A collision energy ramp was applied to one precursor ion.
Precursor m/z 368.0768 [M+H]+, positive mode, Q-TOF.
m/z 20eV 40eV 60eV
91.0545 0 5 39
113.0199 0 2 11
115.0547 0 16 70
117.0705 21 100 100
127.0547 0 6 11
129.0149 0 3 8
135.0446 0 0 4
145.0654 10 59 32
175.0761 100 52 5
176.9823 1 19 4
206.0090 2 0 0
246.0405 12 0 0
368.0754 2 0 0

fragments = 246.0405 C10H10F2NO2S+; 176.9823 C6H3F2O2S+; 127.0547 C10H7+; 115.0547 C9H7+; 113.0199 C6H3F2+; 91.0545 C7H7+
formula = C17H15F2NO4S
name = 2-(1,3-dioxaindan-5-yl)-1-(2,4-difluorobenzenesulfonyl)pyrrolidine
smiles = O=S(=O)(c1ccc(F)cc1F)N1CCCC1c1ccc2c(c1)OCO2
